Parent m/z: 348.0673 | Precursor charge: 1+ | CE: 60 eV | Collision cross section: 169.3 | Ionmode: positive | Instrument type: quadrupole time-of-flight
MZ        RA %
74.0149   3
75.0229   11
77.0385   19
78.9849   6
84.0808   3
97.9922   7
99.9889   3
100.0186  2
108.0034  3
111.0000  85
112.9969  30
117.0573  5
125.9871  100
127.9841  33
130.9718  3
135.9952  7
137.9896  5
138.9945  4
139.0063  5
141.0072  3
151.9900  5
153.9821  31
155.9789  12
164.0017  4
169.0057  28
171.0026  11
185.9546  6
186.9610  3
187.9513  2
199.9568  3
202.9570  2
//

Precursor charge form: [M+H]+. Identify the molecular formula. C14H18ClNO5S. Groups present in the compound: ester; methoxy; sulfonamide; benzene ring; morpholine; aryl chloride. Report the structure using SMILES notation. COC(=O)c1cc(Cl)ccc1S(=O)(=O)N1CCOCC1(C)C.
